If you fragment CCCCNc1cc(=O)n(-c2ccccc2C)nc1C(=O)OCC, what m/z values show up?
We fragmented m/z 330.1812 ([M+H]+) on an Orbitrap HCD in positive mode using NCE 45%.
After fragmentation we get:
57.070 16 C4H9+
68.013 100
70.029 10
72.081 16 C4H10N+
82.029 11
85.040 34
91.054 8 C7H7+
108.081 27
118.065 39
123.092 9
124.076 65
133.076 13
141.102 16
144.081 13
151.087 24 C8H11N2O+
187.087 18 C11H11N2O+
213.139 14
241.134 20 C15H17N2O+
258.160 29 C15H20N3O+
330.181 27 C18H24N3O3+
